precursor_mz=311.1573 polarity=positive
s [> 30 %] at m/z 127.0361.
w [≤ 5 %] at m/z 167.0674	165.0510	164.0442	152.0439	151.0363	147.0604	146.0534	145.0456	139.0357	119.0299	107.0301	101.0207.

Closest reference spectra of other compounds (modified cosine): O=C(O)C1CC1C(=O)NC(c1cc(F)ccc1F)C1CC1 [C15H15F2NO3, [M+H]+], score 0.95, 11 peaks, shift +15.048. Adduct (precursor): [M+H]+. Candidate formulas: C16H20F2N2O2 (+2.4 ppm), C14H25F2O3P (-2.9 ppm), C9H23N6O4P (-5.9 ppm), C12H27N2O3PS (+6.5 ppm); 27 CHNOPSFCl formulas within 10 ppm. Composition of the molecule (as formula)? C16H20F2N2O2. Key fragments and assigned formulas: 152.0439 C9H6F2+; 151.0363 C9H5F2+; 127.0361 C7H5F2+. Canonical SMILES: CC1COCCN1C(=O)NC(c1cc(F)ccc1F)C1CC1. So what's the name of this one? N-[cyclopropyl(2,5-difluorophenyl)methyl]-3-methylmorpholine-4-carboxamide. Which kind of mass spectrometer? Bruker timsTOF Pro 2. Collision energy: 60 eV. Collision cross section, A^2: 171.1.
